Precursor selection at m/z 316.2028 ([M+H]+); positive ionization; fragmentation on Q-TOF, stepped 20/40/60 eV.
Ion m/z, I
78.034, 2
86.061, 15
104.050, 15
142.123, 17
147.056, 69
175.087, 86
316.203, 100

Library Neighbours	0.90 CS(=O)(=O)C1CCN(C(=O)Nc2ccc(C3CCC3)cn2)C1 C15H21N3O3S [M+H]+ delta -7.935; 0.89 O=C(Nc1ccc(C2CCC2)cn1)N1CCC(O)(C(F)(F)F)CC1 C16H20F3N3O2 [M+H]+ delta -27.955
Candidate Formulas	C16H30NO3P (-2.6 ppm), C18H25N3O2 (+2.7 ppm), C8H26FN9OS (-3.1 ppm), C13H25F4N3O (+6.8 ppm), C15H26F5N (-9.6 ppm); 18 CHNOPSFCl formulas within 10 ppm
Formula	C18H25N3O2
Fragments	175.087 C10H11N2O+; 147.056 C8H7N2O+; 142.123 C8H16NO+
Groups	urea, pyridine, morpholine
Smiles	O=C(Nc1ccc(C2CCC2)cn1)N1CCOCC1CC1CC1
Name	N-(5-cyclobutylpyridin-2-yl)-3-(cyclopropylmethyl)morpholine-4-carboxamide
